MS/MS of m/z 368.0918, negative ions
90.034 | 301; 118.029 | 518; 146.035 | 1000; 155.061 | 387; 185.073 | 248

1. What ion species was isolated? [M+Cl]-
2. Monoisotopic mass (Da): 333.1226
3. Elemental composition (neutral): C18H15N5O2
4. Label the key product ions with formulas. 185.073 C11H9N2O-
5. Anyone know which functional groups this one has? amide, benzene ring, indole
6. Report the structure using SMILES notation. n1nn(CCNC(=O)c2c[nH]c3ccccc23)c(=O)c2ccccc12
7. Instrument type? Orbitrap ID-X
8. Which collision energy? NCE 60%
